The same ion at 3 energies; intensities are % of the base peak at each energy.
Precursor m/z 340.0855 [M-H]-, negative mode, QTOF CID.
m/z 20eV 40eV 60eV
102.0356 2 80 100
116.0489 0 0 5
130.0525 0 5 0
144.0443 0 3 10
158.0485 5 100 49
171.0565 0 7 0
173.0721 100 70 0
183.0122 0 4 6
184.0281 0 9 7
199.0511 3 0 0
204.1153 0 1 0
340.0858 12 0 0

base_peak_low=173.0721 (C10H9N2O-); base_peak_high=102.0356 (C7H4N-)
Key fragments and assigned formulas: 173.0721 C10H9N2O-; 102.0356 C7H4N-. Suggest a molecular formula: C18H16ClN3O2. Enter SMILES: Cc1ccc(NC(=O)Cc2nn(C)c(=O)c3ccccc23)cc1Cl.
